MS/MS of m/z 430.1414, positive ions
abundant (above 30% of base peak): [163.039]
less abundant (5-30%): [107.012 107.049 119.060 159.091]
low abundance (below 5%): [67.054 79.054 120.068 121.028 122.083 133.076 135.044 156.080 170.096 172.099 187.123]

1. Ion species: [M+H]+
2. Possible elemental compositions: C22H24FN3OS2 (-0.8 ppm), C11H18F3N9O6 (+2.1 ppm), C21H23N3O5S (-4.0 ppm); 102 CHNOPSFCl formulas within 5 ppm
3. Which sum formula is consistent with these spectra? C21H23N3O5S
4. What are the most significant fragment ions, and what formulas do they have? 163.039 C9H7O3+, 159.091 C10H11N2+, 119.060 C7H7N2+
5. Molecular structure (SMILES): CN1c2ccccc2N(C2CCN(C(=O)c3cccc4c3OCCO4)CC2)S1(=O)=O
6. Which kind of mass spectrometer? Orbitrap ID-X
7. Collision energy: 60% (normalized)
